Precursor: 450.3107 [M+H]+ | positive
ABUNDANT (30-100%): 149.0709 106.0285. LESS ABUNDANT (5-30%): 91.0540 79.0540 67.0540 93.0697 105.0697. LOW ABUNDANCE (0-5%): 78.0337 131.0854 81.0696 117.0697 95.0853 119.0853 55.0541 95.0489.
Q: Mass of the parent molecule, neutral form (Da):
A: 449.3042
Q: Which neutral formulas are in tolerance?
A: C20H43N5O4S (-0.3 ppm), C20H40F5N3O2 (-1.4 ppm), C28H39N3O2 (-1.8 ppm), C22H45Cl2N5 (-4.0 ppm); 22 CHNOPSFCl formulas within 5 ppm
Q: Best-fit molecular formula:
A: C28H39N3O2
Q: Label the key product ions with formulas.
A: 149.0709 C8H9N2O+; 106.0285 C6H4NO+; 105.0697 C8H9+; 93.0697 C7H9+; 91.0540 C7H7+; 79.0540 C6H7+; 78.0337 C5H4N+; 67.0540 C5H7+
Q: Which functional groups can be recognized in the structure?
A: amide, pyridine
Q: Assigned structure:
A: CCC=CCC=CCC=CCC=CCC=CCCCC(=O)NCCNC(=O)c1cccnc1
Q: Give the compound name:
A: Nicodicosapent
Q: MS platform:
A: Orbitrap ID-X
Q: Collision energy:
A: NCE 60
